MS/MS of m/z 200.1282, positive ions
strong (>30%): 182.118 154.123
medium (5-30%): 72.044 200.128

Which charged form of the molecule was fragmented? [M+H]+
What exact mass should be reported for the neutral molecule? 199.1208
Which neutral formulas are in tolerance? C10H17NO3 (+0.4 ppm)
Elemental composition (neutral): C10H17NO3
Formula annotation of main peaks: 182.118 C10H16NO2+; 154.123 C9H16NO+; 72.044 C3H6NO+
Resolved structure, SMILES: CN(C)C(=O)C1CCC(C(=O)O)CC1
Which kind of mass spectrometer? Orbitrap ID-X
Energy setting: NCE 20%
